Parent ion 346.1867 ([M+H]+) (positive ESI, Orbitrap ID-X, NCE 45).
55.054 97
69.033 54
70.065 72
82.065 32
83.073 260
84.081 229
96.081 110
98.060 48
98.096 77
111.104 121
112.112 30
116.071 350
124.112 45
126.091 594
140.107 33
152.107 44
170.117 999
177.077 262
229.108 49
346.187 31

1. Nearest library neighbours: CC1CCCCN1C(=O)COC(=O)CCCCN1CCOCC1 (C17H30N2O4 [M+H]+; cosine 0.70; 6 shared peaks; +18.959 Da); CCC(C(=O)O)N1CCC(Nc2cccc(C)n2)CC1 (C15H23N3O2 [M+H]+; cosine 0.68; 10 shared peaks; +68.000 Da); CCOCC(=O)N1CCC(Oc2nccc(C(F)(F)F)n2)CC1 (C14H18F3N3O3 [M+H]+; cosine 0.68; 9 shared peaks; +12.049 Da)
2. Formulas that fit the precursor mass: C12H23F4N5O2 (+1.8 ppm), C17H23N5O3 (-1.9 ppm), C9H25ClFN9O2 (-2.8 ppm), C10H29ClN7O2P (-4.2 ppm), C11H28ClN5O5 (+4.4 ppm); 20 CHNOPSFCl formulas within 5 ppm
3. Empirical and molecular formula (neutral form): C17H23N5O3
4. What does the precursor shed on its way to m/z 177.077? C9H15NO2
5. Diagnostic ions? 84.081 = tetrahydropyridinium (piperidine type)
6. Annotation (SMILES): Cn1cc(-c2cnc(OC3CCN(C4COCC4O)CC3)nc2)cn1
